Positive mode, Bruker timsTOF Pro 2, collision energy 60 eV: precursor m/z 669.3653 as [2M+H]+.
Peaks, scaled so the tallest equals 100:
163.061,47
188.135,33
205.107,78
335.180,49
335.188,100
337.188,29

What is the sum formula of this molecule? C20H22N4O. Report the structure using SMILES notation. CCCN(C(=O)c1ccc2nncn2c1)C1CCc2ccccc2C1.
